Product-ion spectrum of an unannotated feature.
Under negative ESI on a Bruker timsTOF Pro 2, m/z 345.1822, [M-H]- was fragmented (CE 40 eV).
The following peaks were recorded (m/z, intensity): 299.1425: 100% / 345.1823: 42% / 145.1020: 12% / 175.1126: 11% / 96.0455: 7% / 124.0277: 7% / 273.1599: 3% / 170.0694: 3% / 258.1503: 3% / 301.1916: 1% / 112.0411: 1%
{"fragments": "299.1425 C17H19N2O3-, 175.1126 C12H15O-, 145.1020 C11H13-", "formula": "C19H26N2O4", "rdbe": "8", "smiles": "Cc1ccccc1C1(CNC(=O)C2CCC(C(=O)O)N2)CCOCC1"}
